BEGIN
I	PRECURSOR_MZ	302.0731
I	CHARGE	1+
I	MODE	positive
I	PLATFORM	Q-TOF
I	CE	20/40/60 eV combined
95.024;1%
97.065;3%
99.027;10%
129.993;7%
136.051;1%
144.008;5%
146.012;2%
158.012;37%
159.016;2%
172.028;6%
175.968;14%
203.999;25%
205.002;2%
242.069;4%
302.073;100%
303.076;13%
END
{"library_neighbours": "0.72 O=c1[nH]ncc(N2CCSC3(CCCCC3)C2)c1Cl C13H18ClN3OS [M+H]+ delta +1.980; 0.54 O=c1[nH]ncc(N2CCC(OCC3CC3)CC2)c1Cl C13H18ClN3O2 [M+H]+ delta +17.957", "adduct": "[M+H]+", "formula": "C12H16ClN3O2S", "smiles": "O=c1[nH]ncc(N2CCSC3(CCOCC3)C2)c1Cl"}
